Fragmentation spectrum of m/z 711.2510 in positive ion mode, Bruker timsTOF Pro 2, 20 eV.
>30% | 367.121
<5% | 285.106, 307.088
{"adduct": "[2M+Na]+", "formula": "C17H20N4O2S", "fragments": "285.106 C16H17N2OS+", "rdbe": "10", "smiles": "CC(Sc1nc2c(n1-c1ccccc1)CCCC2)C(=O)NC(N)=O"}
